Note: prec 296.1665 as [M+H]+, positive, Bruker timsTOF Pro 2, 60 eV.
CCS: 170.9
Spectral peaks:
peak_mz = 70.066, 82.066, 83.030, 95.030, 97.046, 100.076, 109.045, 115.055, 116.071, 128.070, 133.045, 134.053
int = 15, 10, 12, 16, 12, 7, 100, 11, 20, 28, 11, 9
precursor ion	C16H23FNO3+
diagnostic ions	109.045 = fluorobenzyl
formula	C16H22FNO3
rdbe	6
name	ethyl 2-{[2-(4-fluorophenyl)oxan-4-yl](methyl)amino}acetate
smiles	CCOC(=O)CN(C)C1CCOC(c2ccc(F)cc2)C1
